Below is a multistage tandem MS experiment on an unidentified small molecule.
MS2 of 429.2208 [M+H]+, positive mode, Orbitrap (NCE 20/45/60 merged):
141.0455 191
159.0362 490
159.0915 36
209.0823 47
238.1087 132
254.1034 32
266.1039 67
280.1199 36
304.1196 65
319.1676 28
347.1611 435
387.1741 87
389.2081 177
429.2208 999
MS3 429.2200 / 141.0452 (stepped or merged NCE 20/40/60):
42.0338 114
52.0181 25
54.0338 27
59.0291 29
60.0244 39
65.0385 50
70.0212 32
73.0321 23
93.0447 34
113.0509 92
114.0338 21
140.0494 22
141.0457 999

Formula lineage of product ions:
C22H27F2N6O+, minus C13H22F2N4O gives C9H5N2+
1. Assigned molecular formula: C22H26F2N6O
2. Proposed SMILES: CC(C)n1c(N2CC3CN(C(=O)c4cn(C)nc4C(F)F)CC3C2)nc2ccccc21
